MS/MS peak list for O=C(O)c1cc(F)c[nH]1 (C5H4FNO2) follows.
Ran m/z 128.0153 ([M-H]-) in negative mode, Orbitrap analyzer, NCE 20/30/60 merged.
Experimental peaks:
> 84.025 (999)
> 57.014 (147)
> 128.015 (126)
> 64.019 (114)
> 53.003 (34)
